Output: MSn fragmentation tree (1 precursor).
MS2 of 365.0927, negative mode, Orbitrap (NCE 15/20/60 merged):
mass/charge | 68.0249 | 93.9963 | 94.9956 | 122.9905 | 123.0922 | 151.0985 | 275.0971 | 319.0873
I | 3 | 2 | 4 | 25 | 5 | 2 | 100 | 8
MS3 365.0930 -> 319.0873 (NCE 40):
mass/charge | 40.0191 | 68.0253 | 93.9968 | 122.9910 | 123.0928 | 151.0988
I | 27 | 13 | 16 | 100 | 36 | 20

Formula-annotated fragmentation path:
C15H17N4O5S- -(CH2O2)-> C14H15N4O3S-
{"adduct": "[M+HCOO]-", "formula": "C14H16N4O3S", "smiles": "O=C(O)c1cn(C2CCCN(C(=O)Cc3ccsc3)C2)nn1"}
